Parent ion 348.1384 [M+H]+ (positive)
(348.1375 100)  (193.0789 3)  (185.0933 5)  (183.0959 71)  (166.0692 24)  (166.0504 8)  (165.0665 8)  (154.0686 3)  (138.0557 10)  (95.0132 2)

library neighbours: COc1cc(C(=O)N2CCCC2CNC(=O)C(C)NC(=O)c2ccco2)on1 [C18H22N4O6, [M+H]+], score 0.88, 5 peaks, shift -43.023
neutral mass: 347.1304
formula: C17H21N3O3S
fragments: 183.0959 C9H15N2S+; 166.0692 C9H12NS+; 138.0557 C7H8NO2+
groups: amide, furan, thiazole
smiles: CC(NC(=O)c1ccoc1)C(=O)NCCc1nc2c(s1)CCCC2
name: 2-[(furan-3-yl)formamido]-N-[2-(4,5,6,7-tetrahydro-1,3-benzothiazol-2-yl)ethyl]propanamide
instrument: Bruker timsTOF Pro 2
collision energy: 20 eV
ccs: 178.8
